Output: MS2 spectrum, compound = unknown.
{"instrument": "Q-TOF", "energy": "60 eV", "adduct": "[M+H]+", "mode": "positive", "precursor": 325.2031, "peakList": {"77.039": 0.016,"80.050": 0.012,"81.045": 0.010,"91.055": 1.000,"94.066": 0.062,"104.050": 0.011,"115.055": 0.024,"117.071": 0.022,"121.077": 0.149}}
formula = C19H24N4O
smiles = n1cc2c([nH]1)CCC(NC(=O)NC(c1ccccc1)C1CCC1)C2
